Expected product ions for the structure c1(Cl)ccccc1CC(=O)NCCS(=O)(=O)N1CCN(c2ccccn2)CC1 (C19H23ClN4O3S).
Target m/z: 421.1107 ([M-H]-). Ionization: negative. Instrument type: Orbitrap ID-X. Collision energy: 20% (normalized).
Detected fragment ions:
Strong (>30%): 180.0292 226.0645 | Medium (5-30%): 44.9976 125.0156 238.0264 | Weak (<5%): 41.9980 61.9878 64.9697 94.9802 210.0319 257.9987 317.0688 421.1103
